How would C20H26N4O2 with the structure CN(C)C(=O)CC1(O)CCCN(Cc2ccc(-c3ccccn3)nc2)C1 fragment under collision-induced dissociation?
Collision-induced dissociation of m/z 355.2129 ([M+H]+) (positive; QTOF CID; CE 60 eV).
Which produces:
strong (>30%): 141.0579 [C10H7N+] 142.0656 [C10H8N+] 169.0768 [C11H9N2+] 171.0921 [C11H11N2+]
medium (5-30%): 96.0809 [C6H10N+] 115.0547 116.0502 [C8H6N+] 144.0815 [C10H10N+] 156.0683 [C10H8N2+] 157.0766 [C10H9N2+] 168.0688 [C11H8N2+]
weak (<5%): 92.0496 [C6H6N+] 112.0763 [C6H10NO+] 117.0570 [C8H7N+] 130.0654 [C9H8N+] 140.0492 [C10H6N+]
